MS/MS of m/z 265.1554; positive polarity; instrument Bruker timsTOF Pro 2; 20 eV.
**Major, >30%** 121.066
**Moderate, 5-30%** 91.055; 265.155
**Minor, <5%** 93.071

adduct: [M+H]+
formula: C14H20N2O3
groups: amide, methoxy, secondary amine, benzene ring, morpholine
smiles: COc1ccccc1CN(C)C(=O)C1CNCCO1
name: N-[(2-methoxyphenyl)methyl]-N-methylmorpholine-2-carboxamide
